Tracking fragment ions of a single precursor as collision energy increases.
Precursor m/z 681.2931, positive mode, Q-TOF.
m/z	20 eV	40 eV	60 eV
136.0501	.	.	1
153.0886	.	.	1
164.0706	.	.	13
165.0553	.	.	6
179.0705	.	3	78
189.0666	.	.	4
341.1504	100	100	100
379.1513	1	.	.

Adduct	[2M+H]+
Formula	C19H20N2O4
Smiles	COc1ccc(C(=O)Nc2ccc3c(c2)CCNC3=O)c(C)c1OC
Name	3,4-dimethoxy-2-methyl-N-(1-oxo-1,2,3,4-tetrahydroisoquinolin-6-yl)benzamide
